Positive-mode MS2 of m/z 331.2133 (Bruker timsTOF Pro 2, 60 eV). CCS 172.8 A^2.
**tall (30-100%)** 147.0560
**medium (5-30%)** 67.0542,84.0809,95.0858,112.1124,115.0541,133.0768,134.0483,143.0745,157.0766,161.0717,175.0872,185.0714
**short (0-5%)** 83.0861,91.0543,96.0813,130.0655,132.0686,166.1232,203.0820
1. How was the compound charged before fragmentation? [M+H]+
2. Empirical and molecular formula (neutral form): C18H26N4O2
3. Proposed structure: CC1CCCN(C(=O)CCCc2ccc3[nH]c(=O)[nH]c3c2)C1CN
